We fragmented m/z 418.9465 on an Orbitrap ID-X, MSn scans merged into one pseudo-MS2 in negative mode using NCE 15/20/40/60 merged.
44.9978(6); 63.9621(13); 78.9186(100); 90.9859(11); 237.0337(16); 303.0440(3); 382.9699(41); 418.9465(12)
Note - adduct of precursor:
[M+Cl]-
Molecular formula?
C14H13BrN2O4S
Major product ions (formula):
382.9699 C14H12BrN2O4S-, 303.0440 C14H11N2O4S-, 237.0337 C10H9N2O3S-, 90.9859 C2H3O2S-, 78.9186 Br-, 63.9621 O2S-
Identify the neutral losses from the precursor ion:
ClH (hydrogen chloride) to 382.9699
Diagnostic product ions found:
78.9186 = bromide
Which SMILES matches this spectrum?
O=C(Nc1cccc(N2CCCS2(=O)=O)c1)c1ccc(Br)o1
